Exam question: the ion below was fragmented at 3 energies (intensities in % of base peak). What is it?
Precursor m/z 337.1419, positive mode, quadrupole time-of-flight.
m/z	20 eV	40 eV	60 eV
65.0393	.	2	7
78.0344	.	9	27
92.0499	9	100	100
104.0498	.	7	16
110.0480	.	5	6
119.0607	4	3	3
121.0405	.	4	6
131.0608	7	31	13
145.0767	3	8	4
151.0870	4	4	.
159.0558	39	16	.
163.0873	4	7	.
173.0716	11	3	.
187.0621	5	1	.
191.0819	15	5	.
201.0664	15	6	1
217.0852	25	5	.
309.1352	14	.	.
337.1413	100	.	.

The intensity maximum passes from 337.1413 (C17H17N6O2+) at low energy to 92.0499 (C6H6N+) at high energy.
Ionization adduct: [M+H]+. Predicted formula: C17H16N6O2. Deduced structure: c1ccc(Cn2cc(C(=O)N3CC(C)Oc4ncccc43)nn2)nc1.
